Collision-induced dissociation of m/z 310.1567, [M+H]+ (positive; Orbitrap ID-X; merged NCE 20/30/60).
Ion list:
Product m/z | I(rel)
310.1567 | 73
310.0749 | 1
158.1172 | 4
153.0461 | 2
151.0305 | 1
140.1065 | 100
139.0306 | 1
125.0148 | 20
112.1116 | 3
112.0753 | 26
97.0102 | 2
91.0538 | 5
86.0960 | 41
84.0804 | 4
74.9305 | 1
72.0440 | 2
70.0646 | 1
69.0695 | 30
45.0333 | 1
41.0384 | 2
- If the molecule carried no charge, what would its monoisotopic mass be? 309.1496
- State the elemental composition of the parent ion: C17H25ClNO2+
- Peak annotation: 140.1065 C8H14NO+; 125.0148 C7H6Cl+; 112.0753 C6H10NO+; 86.0960 C5H12N+; 69.0695 C5H9+
- Peak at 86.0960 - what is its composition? C5H12N+
- If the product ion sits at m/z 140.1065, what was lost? C9H11ClO
- Are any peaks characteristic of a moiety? 125.0148 = chlorobenzyl; 91.0538 = benzyl/tropylium; 84.0804 = tetrahydropyridinium (piperidine type)
- What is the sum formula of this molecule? C17H24ClNO2
- Sum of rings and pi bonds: 6
- Which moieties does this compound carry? amide, benzene ring, piperidine, aryl chloride
- Molecular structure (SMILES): O=C(CCOCCCc1ccc(Cl)cc1)N1CCCCC1
